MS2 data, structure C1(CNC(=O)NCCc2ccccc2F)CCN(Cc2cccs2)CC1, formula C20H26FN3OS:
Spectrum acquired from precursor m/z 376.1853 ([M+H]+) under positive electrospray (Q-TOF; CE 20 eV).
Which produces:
LARGE (30-100%): 237.1064 [C12H17N2OS+]	376.1860 [C20H27FN3OS+]. MEDIUM (5-30%): 97.0109 [C5H5S+]	236.0916	239.1042. SMALL (0-5%): 141.1029 [C7H13N2O+]	211.1262 [C11H19N2S+]	278.1663 [C15H21FN3O+].
